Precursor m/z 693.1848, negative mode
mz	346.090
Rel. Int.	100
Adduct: [2M-H]-
Neutral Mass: 347.0969
Formula: C18H15F2NO4
Fragments: 346.090 C18H14F2NO4-
Instrument: Bruker timsTOF Pro 2
Collision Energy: 20 eV
Ccs: 259.7
